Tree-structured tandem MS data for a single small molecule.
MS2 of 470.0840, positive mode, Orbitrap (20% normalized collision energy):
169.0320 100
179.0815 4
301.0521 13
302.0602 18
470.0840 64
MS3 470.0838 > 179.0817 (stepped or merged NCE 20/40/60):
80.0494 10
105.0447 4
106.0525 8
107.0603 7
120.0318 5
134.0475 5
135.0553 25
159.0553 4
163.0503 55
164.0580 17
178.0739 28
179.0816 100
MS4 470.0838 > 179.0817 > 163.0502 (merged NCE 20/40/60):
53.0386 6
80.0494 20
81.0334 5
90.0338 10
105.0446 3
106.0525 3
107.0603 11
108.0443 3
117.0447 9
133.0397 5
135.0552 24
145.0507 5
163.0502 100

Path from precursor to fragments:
C22H20N3O5S2+ -(C13H9NO3S2)-> C9H11N2O2+ -(CH4)-> C8H7N2O2+
Question: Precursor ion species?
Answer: [M+H]+
Question: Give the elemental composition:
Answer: C22H19N3O5S2
Question: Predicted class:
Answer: Benzimidazoles
Question: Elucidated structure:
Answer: O(C)c1cc2ncn(-c3cc(OCc4ccccc4S(C)(=O)=O)c(C#N)s3)c2cc1OC
